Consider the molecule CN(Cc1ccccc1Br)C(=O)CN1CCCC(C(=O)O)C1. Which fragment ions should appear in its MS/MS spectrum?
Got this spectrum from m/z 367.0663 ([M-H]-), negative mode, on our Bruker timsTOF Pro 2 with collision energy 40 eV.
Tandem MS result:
strong (>30%): 78.9190 [Br-] 140.0718 [C7H10NO2-]
medium (5-30%): 367.0672 [C16H20BrN2O3-] 128.0717 [C6H10NO2-]
CCS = 177.1
